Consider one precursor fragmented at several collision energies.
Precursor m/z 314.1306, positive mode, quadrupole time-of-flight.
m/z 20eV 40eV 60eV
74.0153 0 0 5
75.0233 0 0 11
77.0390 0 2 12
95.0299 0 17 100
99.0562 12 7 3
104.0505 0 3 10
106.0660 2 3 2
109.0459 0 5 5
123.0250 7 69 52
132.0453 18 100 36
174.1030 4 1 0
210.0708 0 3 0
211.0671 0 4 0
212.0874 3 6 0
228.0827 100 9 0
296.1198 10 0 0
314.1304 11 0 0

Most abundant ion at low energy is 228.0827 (C14H11FNO+); at high energy it is 95.0299 (C6H4F+).
Ion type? [M+H]+. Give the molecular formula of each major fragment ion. 228.0827 C14H11FNO+; 123.0250 C7H4FO+; 99.0562 C4H7N2O+; 95.0299 C6H4F+; 77.0390 C6H5+; 75.0233 C6H3+. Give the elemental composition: C17H16FN3O2. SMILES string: O=C(Nc1ccccc1CN1CCNC1=O)c1cccc(F)c1.
